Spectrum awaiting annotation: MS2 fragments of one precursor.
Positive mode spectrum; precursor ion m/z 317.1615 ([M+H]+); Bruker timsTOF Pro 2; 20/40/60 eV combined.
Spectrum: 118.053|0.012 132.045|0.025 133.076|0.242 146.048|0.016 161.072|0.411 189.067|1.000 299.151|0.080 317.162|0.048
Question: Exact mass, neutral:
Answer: 316.1535
Question: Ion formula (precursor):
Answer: C16H21N4O3+
Question: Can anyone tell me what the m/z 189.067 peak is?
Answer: C10H9N2O2+
Question: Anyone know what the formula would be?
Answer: C16H20N4O3
Question: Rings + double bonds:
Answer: 9
Question: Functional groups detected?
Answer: amide; lactam; aniline nitrogen; benzene ring
Question: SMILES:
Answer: C(CNC(=O)c1ccc2oc(N(C)C)nc2c1)C1CCC(=O)N1
